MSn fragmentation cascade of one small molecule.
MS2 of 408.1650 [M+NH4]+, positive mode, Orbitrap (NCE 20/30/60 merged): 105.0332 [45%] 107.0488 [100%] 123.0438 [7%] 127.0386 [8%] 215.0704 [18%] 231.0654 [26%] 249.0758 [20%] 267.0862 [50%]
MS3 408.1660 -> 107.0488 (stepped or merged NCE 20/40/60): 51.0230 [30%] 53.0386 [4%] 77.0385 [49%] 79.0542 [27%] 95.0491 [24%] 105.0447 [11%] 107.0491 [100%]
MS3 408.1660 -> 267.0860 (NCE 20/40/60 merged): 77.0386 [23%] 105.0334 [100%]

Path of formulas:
C20H26NO8+ -(C13H19NO7)-> C7H7O+
C20H26NO8+ -(C7H11NO2)-> C13H15O6+
Q: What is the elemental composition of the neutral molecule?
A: C20H22O8
Q: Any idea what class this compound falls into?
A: Carbohydrates and carbohydrate conjugates
Q: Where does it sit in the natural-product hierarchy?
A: Shikimates and Phenylpropanoids; Phenolic acids (C6-C1); Simple phenolic acids
Q: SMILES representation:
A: O=C(OCC1OC(Oc2ccccc2CO)C(O)C(O)C1O)c1ccccc1
Q: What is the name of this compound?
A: Populin
